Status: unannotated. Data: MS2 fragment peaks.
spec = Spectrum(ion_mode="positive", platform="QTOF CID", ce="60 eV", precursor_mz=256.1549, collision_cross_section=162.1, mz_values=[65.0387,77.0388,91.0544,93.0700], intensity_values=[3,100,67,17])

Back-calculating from [M+H]+, 256.1549 - 1.0073 yields a neutral mass of 255.1476 Da.
Accurate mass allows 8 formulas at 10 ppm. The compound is C13H21NO4 (+2.2 ppm, 4 rings plus double bonds).
My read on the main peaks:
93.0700 C7H9+, loss of C6H13NO4
91.0544 C7H7+, loss of C6H15NO4
77.0388 C6H5+, loss of C7H17NO4
Best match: CC(C)(CO)C(=O)NC1CC2CC(C(=O)O)CC21 [C13H21NO4]
